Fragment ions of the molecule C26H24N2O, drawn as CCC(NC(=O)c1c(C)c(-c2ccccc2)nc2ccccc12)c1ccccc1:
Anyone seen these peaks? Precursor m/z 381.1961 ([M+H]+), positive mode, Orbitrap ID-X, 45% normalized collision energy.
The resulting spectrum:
263.1183 100 C17H15N2O+
220.1125 12 C16H14N+
381.1971 11 C26H25N2O+
246.0918 7 C17H12NO+
218.0969 6 C16H12N+
217.0891 3 C16H11N+
219.1046 3 C16H13N+
